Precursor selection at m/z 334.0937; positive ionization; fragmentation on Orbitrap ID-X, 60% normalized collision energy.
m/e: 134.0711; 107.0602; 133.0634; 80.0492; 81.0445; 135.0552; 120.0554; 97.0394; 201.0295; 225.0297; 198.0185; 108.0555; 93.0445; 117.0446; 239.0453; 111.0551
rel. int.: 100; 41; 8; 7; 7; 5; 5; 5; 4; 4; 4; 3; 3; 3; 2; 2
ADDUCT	[M+H]+
NEUTRAL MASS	333.0860
CANDIDATE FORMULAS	C17H11N5O3 (+0.7 ppm), C11H25Cl2N3S2 (-0.8 ppm), C15H13F2N5S (+1.4 ppm), C8H17ClFN5O6 (+3.9 ppm), C12H11F4N5O2 (+4.6 ppm); 36 CHNOPSFCl formulas within 5 ppm
FORMULA	C15H13F2N5S
PRECURSOR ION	C15H14F2N5S+
FRAGMENTS	225.0297 C10H7F2N2S+; 201.0295 C8H7F2N2S+; 198.0185 C9H6F2NS+; 134.0711 C7H8N3+; 133.0634 C7H7N3+; 120.0554 C6H6N3+; 107.0602 C6H7N2+; 81.0445 C4H5N2+
GROUPS	benzene ring; thiazole; aryl fluoride
SMILES	CN(c1nc2c(F)cc(F)cc2s1)C1CN(c2cnccn2)C1
